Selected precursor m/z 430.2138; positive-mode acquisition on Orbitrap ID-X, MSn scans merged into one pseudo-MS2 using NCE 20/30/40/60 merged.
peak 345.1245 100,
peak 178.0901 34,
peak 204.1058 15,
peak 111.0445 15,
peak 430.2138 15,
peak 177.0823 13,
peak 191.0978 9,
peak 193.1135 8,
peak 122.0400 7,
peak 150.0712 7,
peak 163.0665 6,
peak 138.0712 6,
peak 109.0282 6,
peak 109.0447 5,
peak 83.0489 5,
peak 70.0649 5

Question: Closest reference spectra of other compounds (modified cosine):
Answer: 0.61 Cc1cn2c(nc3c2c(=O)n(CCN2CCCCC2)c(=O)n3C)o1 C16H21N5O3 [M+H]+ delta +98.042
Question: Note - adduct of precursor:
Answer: [M+H]+
Question: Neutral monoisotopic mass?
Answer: 429.2064
Question: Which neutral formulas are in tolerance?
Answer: C23H28FN3O4 (+0.3 ppm), C17H32N7O2PS (-2.5 ppm), C24H29F2N3S (+3.5 ppm), C21H33F2N3S2 (-4.4 ppm); 56 CHNOPSFCl formulas within 5 ppm
Question: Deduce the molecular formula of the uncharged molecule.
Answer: C23H28FN3O4
Question: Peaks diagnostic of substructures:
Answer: 109.0447 = fluorobenzyl
Question: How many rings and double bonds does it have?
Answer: 11
Question: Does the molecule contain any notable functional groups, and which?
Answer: amide; tertiary amine; aniline nitrogen; benzene ring; piperazine; aryl fluoride
Question: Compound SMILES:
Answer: O=C(COc1coc(CN2CCN(c3ccccc3F)CC2)cc1=O)NC1CCCC1
